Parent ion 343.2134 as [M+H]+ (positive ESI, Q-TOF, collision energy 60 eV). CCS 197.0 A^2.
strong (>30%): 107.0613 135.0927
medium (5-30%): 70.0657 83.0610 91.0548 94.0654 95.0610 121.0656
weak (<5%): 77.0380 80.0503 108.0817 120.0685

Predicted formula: C19H26N4O2
Which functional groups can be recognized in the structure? amide; methoxy; tertiary amine; benzene ring; piperidine; pyrazole
Structure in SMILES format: COc1cccc(CNC(=O)CN2CCC(c3cnn(C)c3)CC2)c1
